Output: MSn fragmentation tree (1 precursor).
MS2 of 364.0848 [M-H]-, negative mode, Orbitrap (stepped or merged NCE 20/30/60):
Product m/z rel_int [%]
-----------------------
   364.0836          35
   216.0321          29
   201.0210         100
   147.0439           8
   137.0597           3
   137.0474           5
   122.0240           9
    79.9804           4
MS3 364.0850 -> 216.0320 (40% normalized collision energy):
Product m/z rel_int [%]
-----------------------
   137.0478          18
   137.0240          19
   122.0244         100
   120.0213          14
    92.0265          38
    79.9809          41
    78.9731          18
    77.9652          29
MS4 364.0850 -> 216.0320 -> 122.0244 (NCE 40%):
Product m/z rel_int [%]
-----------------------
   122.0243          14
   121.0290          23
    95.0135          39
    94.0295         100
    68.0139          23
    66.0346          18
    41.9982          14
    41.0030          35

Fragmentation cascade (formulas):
C17H18NO6S- -(C9H8O2)-> C8H10NO4S-
Formula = C17H19NO6S
Smiles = c1cccc(CC(NS(=O)(=O)c2cc(OC)ccc2OC)C(=O)O)c1
